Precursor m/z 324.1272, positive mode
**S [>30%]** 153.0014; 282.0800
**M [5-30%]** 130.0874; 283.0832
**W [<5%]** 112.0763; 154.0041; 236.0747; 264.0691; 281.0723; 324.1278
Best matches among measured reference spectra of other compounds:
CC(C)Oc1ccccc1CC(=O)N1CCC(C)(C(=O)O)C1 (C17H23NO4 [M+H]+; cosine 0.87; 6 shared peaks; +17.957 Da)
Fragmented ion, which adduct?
[M+H]+
Possible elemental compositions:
C16H21NO4S (+2.5 ppm), C11H22ClN5O2S (+5.1 ppm), C14H24ClFNO2P (-5.6 ppm), C13H17N5O5 (-9.4 ppm), C9H13F4N9 (-9.5 ppm); 44 CHNOPSFCl formulas within 10 ppm
Proposed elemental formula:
C16H21NO4S
What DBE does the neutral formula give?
7
Report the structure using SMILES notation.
CC(C)S(=O)c1ccc(C(=O)N2CCC(C)(C(=O)O)C2)cc1
Which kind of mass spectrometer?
Bruker timsTOF Pro 2
Energy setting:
20 eV
Collision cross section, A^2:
180.8
